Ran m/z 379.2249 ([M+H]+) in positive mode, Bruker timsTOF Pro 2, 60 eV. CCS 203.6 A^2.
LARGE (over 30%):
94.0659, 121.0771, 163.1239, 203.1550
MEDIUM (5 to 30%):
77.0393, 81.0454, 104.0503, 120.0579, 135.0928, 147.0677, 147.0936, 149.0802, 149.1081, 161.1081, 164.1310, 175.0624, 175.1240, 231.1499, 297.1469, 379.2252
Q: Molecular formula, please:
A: C21H26N6O
Q: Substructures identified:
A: amide; pyridine; imidazole; pyrazole
Q: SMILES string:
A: c1nc2[nH]nc(C)c2cc1NC(=O)C1CCn2c(cnc2C2CCCCC2)C1
